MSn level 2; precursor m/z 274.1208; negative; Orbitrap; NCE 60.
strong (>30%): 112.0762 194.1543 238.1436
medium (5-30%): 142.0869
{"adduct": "[M+Cl]-", "formula": "C13H21NO3", "fragments": "238.1436 C13H20NO3-; 194.1543 C12H20NO-; 142.0869 C7H12NO2-; 112.0762 C6H10NO-", "smiles": "O=C(O)C1CCC(NC(=O)C2CCCC2)CC1"}
